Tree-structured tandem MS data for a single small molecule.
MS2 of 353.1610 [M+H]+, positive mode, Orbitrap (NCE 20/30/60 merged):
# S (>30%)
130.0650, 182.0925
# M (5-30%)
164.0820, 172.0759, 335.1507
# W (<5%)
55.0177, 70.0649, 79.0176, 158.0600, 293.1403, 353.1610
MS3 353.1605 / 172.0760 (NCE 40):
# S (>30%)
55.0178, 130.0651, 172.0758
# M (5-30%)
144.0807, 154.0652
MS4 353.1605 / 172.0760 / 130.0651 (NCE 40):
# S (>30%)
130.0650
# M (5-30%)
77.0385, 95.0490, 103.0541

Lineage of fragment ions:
C19H21N4O3+, minus C8H11N3O2 gives C11H10NO+, minus C2H2O gives C9H8N+
Suggest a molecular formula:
C19H20N4O3
Structure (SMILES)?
CC1Cn2nc(C(=O)O)cc2CN1C(=O)CCc1c[nH]c2ccccc12
